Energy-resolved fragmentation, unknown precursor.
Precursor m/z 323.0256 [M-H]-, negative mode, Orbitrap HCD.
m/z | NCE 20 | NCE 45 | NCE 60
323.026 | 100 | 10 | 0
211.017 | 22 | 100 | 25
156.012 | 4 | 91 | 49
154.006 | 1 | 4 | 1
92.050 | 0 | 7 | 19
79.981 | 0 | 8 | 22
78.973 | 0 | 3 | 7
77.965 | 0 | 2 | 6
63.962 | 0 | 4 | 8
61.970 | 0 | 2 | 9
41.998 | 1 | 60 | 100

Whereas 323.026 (C14H12ClN2O3S-) is the most intense fragment under gentle conditions, 41.998 (CNO-) prevails under harsh ones.
Question: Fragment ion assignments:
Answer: 92.050 C6H6N-, 79.981 H2NO2S-, 41.998 CNO-
Question: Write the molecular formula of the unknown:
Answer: C14H13ClN2O3S
Question: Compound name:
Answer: 2-chloro-N-(4-sulfamoylbenzyl)benzamide
Question: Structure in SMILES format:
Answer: NS(=O)(=O)c1ccc(CNC(=O)c2ccccc2Cl)cc1
